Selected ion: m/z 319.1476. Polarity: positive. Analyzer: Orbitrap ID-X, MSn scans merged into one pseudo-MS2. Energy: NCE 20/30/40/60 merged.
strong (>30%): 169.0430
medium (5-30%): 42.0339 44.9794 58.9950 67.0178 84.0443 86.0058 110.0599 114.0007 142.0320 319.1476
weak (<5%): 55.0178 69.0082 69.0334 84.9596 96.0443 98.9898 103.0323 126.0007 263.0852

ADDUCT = [M+H]+
FORMULA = C17H22N2O2S
RDBE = 8
SMILES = Cc1cc(=O)nc(SCCOc2ccc(C(C)(C)C)cc2)[nH]1
